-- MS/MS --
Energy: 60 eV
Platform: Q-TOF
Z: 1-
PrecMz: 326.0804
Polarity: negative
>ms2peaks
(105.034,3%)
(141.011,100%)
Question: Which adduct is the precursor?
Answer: [M-H]-
Question: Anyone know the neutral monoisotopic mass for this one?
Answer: 327.0874
Question: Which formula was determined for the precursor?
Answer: C15H17ClNO5-
Question: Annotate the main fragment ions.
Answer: 141.011 C7H6ClO-
Question: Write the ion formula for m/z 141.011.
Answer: C7H6ClO-
Question: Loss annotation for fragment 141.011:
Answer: C8H11NO4
Question: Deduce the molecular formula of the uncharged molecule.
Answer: C15H18ClNO5
Question: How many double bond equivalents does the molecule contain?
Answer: 7
Question: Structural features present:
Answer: carboxylic acid; amide; benzene ring; morpholine; aryl chloride
Question: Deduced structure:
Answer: Cc1ccc(Cl)c(OC(C)C(=O)N2CCOCC2C(=O)O)c1
